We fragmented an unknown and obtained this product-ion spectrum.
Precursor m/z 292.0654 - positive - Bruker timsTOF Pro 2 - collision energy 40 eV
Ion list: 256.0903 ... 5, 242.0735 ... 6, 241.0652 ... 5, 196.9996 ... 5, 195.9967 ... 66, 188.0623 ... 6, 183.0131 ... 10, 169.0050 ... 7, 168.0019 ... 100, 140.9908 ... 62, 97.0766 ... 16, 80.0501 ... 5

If [M+H]+ is correct, the neutral compound is 292.0654 - 1.0073 = 291.0581 Da.
Formula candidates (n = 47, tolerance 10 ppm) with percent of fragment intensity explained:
C6H13Cl2F2N7 +1.3 ppm, 96%
C14H11ClFN3O +2.3 ppm, 98%
C13H11FN3O2P +2.9 ppm, 96%
C7H8ClF2N9 +7.6 ppm, 96%
The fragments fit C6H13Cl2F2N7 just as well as C14H11ClFN3O, but the true formula is C14H11ClFN3O (+2.3 ppm, RDBE 10).
Fragments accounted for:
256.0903 C14H11FN3O+, loss of hydrogen chloride (ClH)
242.0735 C13H9FN3O+, loss of CH3Cl
241.0652 C13H8FN3O+, loss of CH4Cl
188.0623 C10H7FN3+, loss of C4H5ClO
168.0019 C8H4ClFN+, loss of C6H8N2O
97.0766 C5H9N2+, loss of C9H3ClFNO
Candidate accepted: C(c1noc(-c2[nH]c3ccc(F)cc3c2Cl)n1)C1CC1, C14H11ClFN3O.
